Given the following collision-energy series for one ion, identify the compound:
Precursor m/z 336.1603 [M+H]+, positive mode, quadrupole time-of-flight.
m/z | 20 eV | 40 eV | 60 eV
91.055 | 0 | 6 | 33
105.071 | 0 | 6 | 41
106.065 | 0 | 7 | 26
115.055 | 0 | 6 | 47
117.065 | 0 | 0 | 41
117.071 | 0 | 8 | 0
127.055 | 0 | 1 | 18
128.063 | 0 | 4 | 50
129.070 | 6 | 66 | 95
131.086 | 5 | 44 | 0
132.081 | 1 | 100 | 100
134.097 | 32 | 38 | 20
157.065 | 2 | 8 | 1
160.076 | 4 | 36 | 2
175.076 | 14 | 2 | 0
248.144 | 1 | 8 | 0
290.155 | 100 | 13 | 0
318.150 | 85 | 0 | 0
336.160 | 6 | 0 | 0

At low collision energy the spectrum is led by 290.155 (C20H20NO+); at high energy, 132.081 (C9H10N+) takes over.
What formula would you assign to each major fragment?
318.150 C21H20NO2+; 290.155 C20H20NO+; 175.076 C11H11O2+; 160.076 C10H10NO+; 134.097 C9H12N+; 132.081 C9H10N+; 131.086 C10H11+; 129.070 C10H9+
Which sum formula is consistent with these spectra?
C21H21NO3
Candidate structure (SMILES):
c1ccc2c(c1)CC(CC(=O)Nc1ccc3c(c1)CCC3)(C(=O)O)C2
